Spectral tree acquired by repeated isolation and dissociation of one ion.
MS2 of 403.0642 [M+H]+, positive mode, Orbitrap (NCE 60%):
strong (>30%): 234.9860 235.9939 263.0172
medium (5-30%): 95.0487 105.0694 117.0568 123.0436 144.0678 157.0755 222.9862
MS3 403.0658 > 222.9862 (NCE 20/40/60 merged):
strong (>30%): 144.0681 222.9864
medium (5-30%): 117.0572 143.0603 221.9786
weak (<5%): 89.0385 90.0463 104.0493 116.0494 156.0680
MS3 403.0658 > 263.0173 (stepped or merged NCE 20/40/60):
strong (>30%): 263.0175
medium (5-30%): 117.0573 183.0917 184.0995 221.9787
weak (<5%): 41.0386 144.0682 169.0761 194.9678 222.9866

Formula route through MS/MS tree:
C19H20BrN2O3+ -(C10H12O3)-> C9H8BrN2+
C19H20BrN2O3+ -(C7H8O3)-> C12H12BrN2+
Q: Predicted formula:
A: C19H19BrN2O3
Q: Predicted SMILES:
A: COc1ccc(OCC(O)Cn2cnc(-c3ccc(Br)cc3)c2)cc1
